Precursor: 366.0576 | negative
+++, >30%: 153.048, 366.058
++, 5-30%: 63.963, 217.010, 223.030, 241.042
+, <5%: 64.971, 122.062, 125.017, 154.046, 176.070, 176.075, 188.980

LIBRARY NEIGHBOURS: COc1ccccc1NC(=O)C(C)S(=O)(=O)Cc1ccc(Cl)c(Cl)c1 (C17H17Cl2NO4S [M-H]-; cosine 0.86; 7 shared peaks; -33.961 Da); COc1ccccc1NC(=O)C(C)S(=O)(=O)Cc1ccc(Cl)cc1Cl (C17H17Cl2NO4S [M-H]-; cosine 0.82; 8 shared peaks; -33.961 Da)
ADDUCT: [M-H]-
NEUTRAL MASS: 367.0645
CANDIDATE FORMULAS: C17H18ClNO4S (+1.0 ppm), C18H10F5NO2 (+4.6 ppm), C14H17Cl2F2N3O2 (-4.7 ppm); 137 CHNOPSFCl formulas within 10 ppm
FORMULA: C17H18ClNO4S
FRAGMENTS: 217.010 C9H10ClO2S-, 63.963 O2S-
SMILES: COc1ccccc1NC(=O)C(C)S(=O)(=O)Cc1cccc(Cl)c1
INSTRUMENT: Bruker timsTOF Pro 2
COLLISION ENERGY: 20 eV
CCS: 182.1
